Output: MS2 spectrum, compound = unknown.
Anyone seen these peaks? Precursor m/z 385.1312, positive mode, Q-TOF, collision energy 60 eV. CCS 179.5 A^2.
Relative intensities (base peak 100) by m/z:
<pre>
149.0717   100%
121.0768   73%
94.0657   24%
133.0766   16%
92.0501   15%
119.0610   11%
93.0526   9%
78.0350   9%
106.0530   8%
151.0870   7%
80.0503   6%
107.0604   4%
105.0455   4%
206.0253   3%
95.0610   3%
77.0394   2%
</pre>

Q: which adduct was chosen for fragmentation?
[M+H]+
Exact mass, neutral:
384.1232
Label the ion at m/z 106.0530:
C6H6N2+
Molecular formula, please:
C17H19F3N4OS
Index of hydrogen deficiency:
9
Contained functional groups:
amide; aniline nitrogen; pyridine; piperidine; thiazole; trifluoromethyl
Translate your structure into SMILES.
CN(C)c1ccncc1C(=O)N1CCCC(c2nc(C(F)(F)F)cs2)C1
